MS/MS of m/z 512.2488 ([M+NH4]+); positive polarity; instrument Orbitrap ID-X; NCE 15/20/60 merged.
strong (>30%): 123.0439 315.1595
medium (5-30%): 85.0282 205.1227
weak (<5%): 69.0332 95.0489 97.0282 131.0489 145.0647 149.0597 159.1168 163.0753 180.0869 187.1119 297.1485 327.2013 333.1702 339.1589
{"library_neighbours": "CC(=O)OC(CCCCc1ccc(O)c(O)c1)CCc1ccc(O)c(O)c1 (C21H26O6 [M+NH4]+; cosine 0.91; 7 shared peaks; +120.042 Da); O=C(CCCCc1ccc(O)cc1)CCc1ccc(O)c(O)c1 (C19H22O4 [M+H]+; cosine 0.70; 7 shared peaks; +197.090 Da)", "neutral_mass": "494.2152", "candidate_formulas": "C19H32F6N4O2S (-0.1 ppm), C25H34O10 (-0.5 ppm), C24H32F2N4O3S (-2.7 ppm), C24H33Cl2FN6 (+4.4 ppm); 143 CHNOPSFCl formulas within 5 ppm", "formula": "C25H34O10", "fragments": "315.1595 C19H23O4+, 205.1227 C13H17O2+, 187.1119 C13H15O+, 163.0753 C10H11O2+, 149.0597 C9H9O2+, 145.0647 C10H9O+, 123.0439 C7H7O2+, 85.0282 C4H5O2+", "class": "Phenylpropanoids and polyketides > Diarylheptanoids > Linear diarylheptanoids", "smiles": "OCC1OC(OC(CCCCc2ccc(O)c(O)c2)CCc2ccc(O)c(O)c2)C(O)C(O)C1O", "name": "Rubranoside A", "reported_from": "Alnus hirsuta, Alnus firma and others"}
